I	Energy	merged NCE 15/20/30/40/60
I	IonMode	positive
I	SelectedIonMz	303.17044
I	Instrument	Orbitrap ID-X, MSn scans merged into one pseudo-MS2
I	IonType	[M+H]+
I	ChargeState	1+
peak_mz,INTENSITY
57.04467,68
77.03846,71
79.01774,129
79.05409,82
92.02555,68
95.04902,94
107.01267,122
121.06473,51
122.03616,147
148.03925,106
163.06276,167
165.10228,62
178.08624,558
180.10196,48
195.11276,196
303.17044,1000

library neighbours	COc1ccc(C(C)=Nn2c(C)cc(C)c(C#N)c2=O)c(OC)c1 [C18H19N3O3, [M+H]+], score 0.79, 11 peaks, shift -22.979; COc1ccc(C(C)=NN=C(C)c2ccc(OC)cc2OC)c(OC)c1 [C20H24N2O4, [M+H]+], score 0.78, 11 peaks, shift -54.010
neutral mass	302.1630
formula	C17H22N2O3
fragments	195.11276 C10H15N2O2+; 178.08624 C10H12NO2+; 163.06276 C9H9NO2+; 122.03616 C7H6O2+; 95.04902 C6H7O+; 79.05409 C6H7+; 79.01774 C5H3O+; 77.03846 C6H5+
rdbe	8
smiles	COc1ccc(C(C)=NNC(=O)C2CC23CCC3)c(OC)c1
